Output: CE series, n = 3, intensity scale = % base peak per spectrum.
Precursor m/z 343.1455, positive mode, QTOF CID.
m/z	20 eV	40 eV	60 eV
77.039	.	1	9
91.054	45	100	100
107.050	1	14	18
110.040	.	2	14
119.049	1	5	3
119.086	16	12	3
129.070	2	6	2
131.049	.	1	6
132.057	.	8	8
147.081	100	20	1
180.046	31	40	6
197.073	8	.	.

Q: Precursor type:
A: [M+H]+
Q: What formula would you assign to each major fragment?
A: 180.046 C9H7FNO2+, 119.086 C9H11+, 110.040 C6H5FN+, 107.050 C7H7O+, 91.054 C7H7+
Q: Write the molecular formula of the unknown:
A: C19H19FN2O3
Q: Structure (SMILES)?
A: Fc1ccc(NC(C)=O)cc1C(=O)NCc1ccccc1OCC=C
